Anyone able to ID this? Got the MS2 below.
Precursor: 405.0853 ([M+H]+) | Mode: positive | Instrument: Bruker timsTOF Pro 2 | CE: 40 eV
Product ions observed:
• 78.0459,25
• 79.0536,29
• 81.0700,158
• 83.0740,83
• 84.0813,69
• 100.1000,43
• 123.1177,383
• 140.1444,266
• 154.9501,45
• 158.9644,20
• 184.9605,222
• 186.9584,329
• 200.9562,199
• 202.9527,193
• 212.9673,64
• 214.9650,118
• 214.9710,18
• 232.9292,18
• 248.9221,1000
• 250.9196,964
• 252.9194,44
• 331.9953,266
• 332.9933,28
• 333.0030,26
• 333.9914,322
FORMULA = C16H25BrN2O3S
GROUPS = methoxy, secondary amine, sulfonamide, benzene ring, piperidine, aryl bromide
SMILES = COc1cc(S(=O)(=O)NC2CC(C)(C)NC(C)(C)C2)ccc1Br
